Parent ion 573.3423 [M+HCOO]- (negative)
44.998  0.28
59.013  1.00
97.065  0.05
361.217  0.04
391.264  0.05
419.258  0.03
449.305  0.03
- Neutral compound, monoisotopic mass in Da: 528.3451
- Possible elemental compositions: C32H48O6 (-1.9 ppm), C24H50ClFN4O5 (-2.4 ppm), C25H46ClFN8O (-5.0 ppm); 63 CHNOPSFCl formulas within 5 ppm
- State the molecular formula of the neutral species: C32H48O6
- Compound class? Lipids and lipid-like molecules / Prenol lipids
- Please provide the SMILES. CC(=O)OC(CC(C)C1=C2CC(O)C3C4(C)CCC(=O)C(C)(C)C4CCC3(C)C2(C)CC1=O)C1OC1(C)C
- Compound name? Alisol C monoacetate
- MS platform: Orbitrap ID-X
- Collision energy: NCE 60%
